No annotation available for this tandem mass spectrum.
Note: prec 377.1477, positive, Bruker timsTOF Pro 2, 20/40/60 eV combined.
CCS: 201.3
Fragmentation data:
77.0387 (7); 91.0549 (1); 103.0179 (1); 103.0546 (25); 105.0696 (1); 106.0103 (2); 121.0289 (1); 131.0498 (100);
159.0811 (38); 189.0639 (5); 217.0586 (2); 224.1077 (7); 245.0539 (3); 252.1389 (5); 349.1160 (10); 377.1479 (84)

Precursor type [M+H]+; M(neutral) = 377.1477 - 1.0073 = 376.1404 Da.
formula_candidates=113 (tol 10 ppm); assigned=C20H19F3N2O2; error=+1.5 ppm; rdbe=11
The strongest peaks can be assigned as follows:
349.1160 C18H16F3N2O2+, loss of ethylene (C2H4)
189.0639 C8H8F3N2+, loss of C12H12O2
103.0546 C8H7+, loss of C12H13F3N2O2
77.0387 C6H5+, loss of C14H15F3N2O2; phenyl
Formula C20H19F3N2O2 - structure O=C(NCC(F)(F)F)c1ccc(NC(=O)c2ccc(C3CCC3)cc2)cc1.
